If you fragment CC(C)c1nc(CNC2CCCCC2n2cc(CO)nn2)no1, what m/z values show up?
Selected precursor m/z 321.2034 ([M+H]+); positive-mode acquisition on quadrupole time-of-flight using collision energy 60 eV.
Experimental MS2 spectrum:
# +++ [30-100%]
77.039 [C6H5+] 79.055 [C6H7+] 81.070 [C6H9+] 110.097 [C7H12N+]
# ++ [5-30%]
68.050 [C4H6N+] 80.049 82.066 [C5H8N+] 91.055 [C7H7+] 93.070 [C7H9+] 94.066 [C6H8N+] 95.073 [C6H9N+] 96.081 [C6H10N+] 108.081 [C7H10N+] 110.072 [C5H8N3+] 118.066 134.097 135.092 [C8H11N2+]
# + [0-5%]
93.057 106.066 107.060 [C6H7N2+]
